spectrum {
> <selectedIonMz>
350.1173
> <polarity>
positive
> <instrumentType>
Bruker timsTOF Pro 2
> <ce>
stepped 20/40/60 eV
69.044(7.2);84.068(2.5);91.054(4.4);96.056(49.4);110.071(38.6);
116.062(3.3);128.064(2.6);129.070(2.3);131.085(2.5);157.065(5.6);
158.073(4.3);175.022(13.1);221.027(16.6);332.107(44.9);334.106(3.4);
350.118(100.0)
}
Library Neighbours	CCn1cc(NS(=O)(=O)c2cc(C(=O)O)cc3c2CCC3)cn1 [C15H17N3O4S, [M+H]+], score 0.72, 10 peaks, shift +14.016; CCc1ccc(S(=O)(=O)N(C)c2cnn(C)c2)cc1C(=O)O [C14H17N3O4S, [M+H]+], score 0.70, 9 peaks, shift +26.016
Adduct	[M+H]+
Formula	C16H19N3O4S
Fragments	332.107 C16H18N3O3S+, 221.027 C11H9O3S+, 175.022 C10H7OS+, 110.071 C5H8N3+, 96.056 C4H6N3+
Neutral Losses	H2O (water) to 332.107
Diagnostic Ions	91.054 = benzyl/tropylium
Smiles	CCn1cc(NS(=O)(=O)c2cc(C(=O)O)cc3c2CCCC3)cn1
